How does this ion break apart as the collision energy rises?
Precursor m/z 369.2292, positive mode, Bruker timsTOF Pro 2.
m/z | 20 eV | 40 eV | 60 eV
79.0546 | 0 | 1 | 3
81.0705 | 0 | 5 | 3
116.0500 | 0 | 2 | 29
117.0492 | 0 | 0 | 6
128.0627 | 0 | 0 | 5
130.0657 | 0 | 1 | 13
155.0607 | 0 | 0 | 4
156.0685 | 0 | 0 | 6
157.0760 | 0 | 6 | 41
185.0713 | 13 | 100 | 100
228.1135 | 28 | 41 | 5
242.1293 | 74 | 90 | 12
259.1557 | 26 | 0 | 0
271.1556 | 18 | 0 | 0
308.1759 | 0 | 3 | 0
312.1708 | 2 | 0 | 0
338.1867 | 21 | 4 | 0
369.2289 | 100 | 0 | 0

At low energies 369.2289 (C21H29N4O2+) dominates the spectrum; 185.0713 (C11H9N2O+) does so at high energies.
Ion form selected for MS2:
[M+H]+
What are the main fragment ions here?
338.1867 C20H24N3O2+, 271.1556 C15H19N4O+, 259.1557 C14H19N4O+, 242.1293 C14H16N3O+, 228.1135 C13H14N3O+, 185.0713 C11H9N2O+, 157.0760 C10H9N2+, 130.0657 C9H8N+
Candidate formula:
C21H28N4O2
Proposed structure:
Cc1ccn(-c2ccc(C(=O)N3CCN(C)C4(CCOCC4)CC3)cc2)n1
